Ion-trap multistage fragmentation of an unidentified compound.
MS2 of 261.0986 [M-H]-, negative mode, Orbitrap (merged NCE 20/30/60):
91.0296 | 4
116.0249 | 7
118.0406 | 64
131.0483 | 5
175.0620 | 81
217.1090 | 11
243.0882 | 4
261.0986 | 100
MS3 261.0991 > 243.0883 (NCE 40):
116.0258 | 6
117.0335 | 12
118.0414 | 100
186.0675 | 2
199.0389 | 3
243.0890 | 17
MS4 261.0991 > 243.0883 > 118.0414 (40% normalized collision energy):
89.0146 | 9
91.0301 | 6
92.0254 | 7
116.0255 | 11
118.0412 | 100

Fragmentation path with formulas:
C12H13N4O3- -(H2O)-> C12H11N4O2- -(C6H7NO2)-> C6H4N3-
Question: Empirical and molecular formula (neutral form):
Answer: C12H14N4O3
Question: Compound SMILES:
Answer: CN(CCCC(=O)O)C(=O)c1ncnc2[nH]ccc12
